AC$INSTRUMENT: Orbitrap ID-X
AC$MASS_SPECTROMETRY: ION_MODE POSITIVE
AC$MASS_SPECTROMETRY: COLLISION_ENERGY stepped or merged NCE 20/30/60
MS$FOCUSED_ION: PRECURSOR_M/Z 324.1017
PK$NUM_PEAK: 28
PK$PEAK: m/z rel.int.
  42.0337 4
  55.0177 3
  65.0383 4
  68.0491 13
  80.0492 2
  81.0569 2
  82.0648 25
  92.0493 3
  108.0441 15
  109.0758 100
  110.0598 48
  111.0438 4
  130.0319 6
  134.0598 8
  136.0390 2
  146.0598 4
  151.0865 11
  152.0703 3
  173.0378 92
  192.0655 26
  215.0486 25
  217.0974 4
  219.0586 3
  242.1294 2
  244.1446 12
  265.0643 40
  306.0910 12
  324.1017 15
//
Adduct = [M+H]+
Neutral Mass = 323.0940
Precursor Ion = C14H18N3O4S+
Fragments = 265.0643 C12H13N2O3S+, 215.0486 C8H11N2O3S+, 173.0378 C6H9N2O2S+, 110.0598 C6H8NO+, 109.0758 C6H9N2+, 108.0441 C6H6NO+, 82.0648 C5H8N+, 68.0491 C4H6N+
Formula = C14H17N3O4S
Rdbe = 8
Groups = amide; phenol; sulfonamide; benzene ring
Smiles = CC1=NS(=O)(=O)NC(C)=C1CCC(=O)Nc1ccc(O)cc1
